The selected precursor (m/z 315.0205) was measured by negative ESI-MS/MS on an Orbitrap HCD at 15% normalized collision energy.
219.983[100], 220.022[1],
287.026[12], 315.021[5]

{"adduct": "[M-H]-", "candidate_formulas": "C16H7F3N2S (-1.4 ppm), C12H13ClN2O4S (-2.1 ppm), C14H14Cl2O4 (+2.7 ppm), C10H7ClF2N6O2 (-2.9 ppm), C12H10ClFN2O5 (+4.9 ppm); 47 CHNOPSFCl formulas within 5 ppm", "formula": "C12H13ClN2O4S", "rdbe": "7", "smiles": "COc1ccc(S(=O)(=O)NCCc2cnoc2)cc1Cl"}
